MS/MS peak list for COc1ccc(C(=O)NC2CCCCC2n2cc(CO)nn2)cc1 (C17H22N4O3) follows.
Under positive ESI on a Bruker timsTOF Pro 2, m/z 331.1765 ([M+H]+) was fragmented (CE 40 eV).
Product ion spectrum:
strong (>30%): 135.044 [C8H7O2+]
medium (5-30%): 81.070 [C6H9+] 109.065 [C7H9O+] 152.071 [C8H10NO2+] 232.134 [C14H18NO2+]
weak (<5%): 77.039 [C6H5+] 79.054 [C6H7+] 107.049 [C7H7O+]
CCS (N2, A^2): 182.1
